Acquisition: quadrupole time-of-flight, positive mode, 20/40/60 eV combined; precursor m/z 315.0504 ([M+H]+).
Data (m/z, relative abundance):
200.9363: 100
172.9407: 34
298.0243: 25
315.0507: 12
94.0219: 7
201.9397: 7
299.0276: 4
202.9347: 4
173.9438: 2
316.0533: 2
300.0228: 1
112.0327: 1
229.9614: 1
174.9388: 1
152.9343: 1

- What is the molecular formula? C13H16BrFN2O
- Any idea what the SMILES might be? c1cc(Br)c(C(=O)N2CCC(N)CC2C)cc1F
- Name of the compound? 1-(2-bromo-5-fluorobenzoyl)-2-methylpiperidin-4-amine
